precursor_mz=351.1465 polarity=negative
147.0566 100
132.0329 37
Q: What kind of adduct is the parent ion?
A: [M-H]-
Q: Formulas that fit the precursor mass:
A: C19H20N4O3 (+0.7 ppm), C15H25FO8 (+1.2 ppm), C16H29FO3S2 (-1.2 ppm), C17H17FN8 (-6.4 ppm); 60 CHNOPSFCl formulas within 10 ppm
Q: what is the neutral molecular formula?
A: C19H20N4O3
Q: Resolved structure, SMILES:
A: Cn1c(=O)n(CCC(=O)NC(C(N)=O)c2ccccc2)c2ccccc21
Q: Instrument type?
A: Bruker timsTOF Pro 2
Q: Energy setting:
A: 20/40/60 eV combined
Q: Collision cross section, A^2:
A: 184.3
